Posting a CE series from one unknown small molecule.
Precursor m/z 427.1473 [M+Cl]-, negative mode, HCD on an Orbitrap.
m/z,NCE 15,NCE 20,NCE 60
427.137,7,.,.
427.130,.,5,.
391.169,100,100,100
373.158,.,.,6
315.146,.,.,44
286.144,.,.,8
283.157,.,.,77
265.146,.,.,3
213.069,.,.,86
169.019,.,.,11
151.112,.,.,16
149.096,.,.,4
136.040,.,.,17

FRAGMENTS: 391.169 C20H27N2O4S-; 151.112 C10H15O-
FORMULA: C20H28N2O4S
NAME: N-{5-[(dimethylamino)sulfonyl]-2-methylphenyl}-4,7,7-trimethyl-3-oxobicyclo[2.2.1]heptane-1-carboxamide
SMILES: CC1(C)C2(C)CCC1(C(=O)Nc1cc(S(=O)(=O)N(C)C)ccc1C)CC2=O
